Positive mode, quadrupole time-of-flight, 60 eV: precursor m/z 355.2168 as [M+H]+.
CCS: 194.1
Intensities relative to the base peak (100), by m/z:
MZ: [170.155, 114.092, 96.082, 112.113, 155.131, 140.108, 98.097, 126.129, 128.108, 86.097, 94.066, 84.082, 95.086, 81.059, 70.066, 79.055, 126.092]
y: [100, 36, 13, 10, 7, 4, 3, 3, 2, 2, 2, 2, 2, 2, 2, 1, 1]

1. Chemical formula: C17H30N4O2S
2. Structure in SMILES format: CC1CN(C(C(=O)Nc2nnc(C(C)(C)C)s2)C(C)C)CC(C)O1
